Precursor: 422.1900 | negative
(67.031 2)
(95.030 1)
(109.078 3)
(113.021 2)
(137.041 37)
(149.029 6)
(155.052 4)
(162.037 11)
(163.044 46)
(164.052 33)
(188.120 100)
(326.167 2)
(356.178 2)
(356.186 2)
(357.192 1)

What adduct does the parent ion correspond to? [M+HCOO]-. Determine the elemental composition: C20H25F2N3O2. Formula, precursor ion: C21H26F2N3O4-. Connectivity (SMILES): CC(NC(=O)C1CCCOC1c1ccnn1C(C)C)c1ccc(F)cc1F. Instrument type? Bruker timsTOF Pro 2. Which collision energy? 40 eV. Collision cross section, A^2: 192.3.
